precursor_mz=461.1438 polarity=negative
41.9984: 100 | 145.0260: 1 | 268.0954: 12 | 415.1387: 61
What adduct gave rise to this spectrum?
[M+HCOO]-
Give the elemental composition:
C21H19F3N4O2
What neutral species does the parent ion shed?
CH2O2 (formic acid from the adduct) to 415.1387
Present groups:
amide; benzene ring; pyridine; trifluoromethyl
Which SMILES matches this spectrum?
O=C(NC1(c2nc(-c3ccncc3)no2)CCCCC1)c1ccc(C(F)(F)F)cc1
MS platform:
Orbitrap ID-X, MSn scans merged into one pseudo-MS2
CE:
NCE 15/20/40/60 merged
